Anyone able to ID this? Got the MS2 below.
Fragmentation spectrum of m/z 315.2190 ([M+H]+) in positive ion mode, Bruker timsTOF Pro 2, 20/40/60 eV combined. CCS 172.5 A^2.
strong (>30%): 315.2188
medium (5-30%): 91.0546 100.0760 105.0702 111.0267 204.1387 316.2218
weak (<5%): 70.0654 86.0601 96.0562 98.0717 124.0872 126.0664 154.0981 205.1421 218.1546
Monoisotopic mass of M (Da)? 314.2107
Elemental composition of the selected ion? C18H27N4O+
Exercise: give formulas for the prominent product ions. 204.1387 C13H18NO+; 124.0872 C6H10N3+; 105.0702 C8H9+; 100.0760 C5H10NO+; 91.0546 C7H7+
Annotate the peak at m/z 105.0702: C8H9+
Which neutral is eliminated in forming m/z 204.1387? C5H9N3
Substructure-indicative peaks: 100.0760 = methylene-morpholinium, 91.0546 = benzyl/tropylium
Formula: C18H26N4O
How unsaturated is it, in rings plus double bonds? 8
What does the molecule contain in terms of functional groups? tertiary amine, benzene ring, morpholine
Inferred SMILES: CCn1cnnc1C1CN(CCC(C)c2ccccc2)CCO1
Common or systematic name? 2-(4-ethyl-4H-1,2,4-triazol-3-yl)-4-(3-phenylbutyl)morpholine
